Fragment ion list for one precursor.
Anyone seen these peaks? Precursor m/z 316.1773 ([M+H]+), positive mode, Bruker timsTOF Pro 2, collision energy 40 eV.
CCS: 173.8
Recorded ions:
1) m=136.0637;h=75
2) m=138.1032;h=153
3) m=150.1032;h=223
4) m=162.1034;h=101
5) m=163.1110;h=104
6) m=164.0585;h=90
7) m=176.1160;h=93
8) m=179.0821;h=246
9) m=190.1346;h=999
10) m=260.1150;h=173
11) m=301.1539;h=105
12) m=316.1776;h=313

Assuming [M+H]+, subtracting the adduct gives 316.1773 - 1.0073 = 315.1700 Da for the neutral.
There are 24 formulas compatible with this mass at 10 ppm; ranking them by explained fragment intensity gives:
C16H21N5O2 +1.6 ppm, 96%
C13H22FN5O3 -2.0 ppm, 88%
C14H26N3O3P -3.7 ppm, 88%
C13H25N5O2S -9.1 ppm, 84%
Since C16H21N5O2 explains more fragment intensity than any rival, it was chosen (+1.6 ppm, RDBE 9).
Breaking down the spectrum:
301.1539 C15H19N5O2+, loss of a methyl radical (CH3)
260.1150 C12H14N5O2+, loss of C4H8
190.1346 C11H16N3+, loss of C5H6N2O2
179.0821 C9H11N2O2+, loss of C7H11N3
162.1034 C9H12N3+, loss of C7H10N2O2
150.1032 C8H12N3+, loss of C8H10N2O2
138.1032 C7H12N3+, loss of C9H10N2O2
Output: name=5-methoxy-2-{1-[2-(propan-2-yl)pyrimidin-4-yl]pyrrolidin-2-yl}-3,4-dihydropyrimidin-4-one; formula=C16H21N5O2; smiles=COc1cnc(C2CCCN2c2ccnc(C(C)C)n2)[nH]c1=O
